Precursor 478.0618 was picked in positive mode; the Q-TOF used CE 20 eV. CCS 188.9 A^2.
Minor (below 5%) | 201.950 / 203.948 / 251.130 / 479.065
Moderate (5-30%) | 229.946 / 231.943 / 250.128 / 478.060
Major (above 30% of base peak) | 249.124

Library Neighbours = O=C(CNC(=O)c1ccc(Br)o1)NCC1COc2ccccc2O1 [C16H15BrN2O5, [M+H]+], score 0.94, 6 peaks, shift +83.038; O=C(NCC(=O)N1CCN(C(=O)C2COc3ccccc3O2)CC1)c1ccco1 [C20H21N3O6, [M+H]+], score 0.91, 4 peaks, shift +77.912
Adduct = [M+H]+
Formula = C20H20BrN3O6
Smiles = O=C(NCC(=O)N1CCN(C(=O)C2COc3ccccc3O2)CC1)c1ccc(Br)o1
